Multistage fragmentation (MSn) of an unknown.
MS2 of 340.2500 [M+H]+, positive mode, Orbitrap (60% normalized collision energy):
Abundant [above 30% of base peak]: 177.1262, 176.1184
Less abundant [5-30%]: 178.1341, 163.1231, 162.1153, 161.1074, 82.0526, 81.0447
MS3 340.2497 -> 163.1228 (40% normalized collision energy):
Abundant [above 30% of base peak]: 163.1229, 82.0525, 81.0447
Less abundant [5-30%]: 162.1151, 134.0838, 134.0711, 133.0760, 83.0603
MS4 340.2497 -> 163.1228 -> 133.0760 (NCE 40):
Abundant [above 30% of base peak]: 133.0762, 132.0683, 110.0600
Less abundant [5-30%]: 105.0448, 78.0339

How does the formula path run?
C20H30N5+ -(C10H15N3)-> C10H15N2+ -(C2H6)-> C8H9N2+
Q: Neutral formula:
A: C20H29N5
Q: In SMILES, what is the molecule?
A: c1cc(CNC(c2ncc[nH]2)C2CCCCC2)cc(N2CCCC2)n1
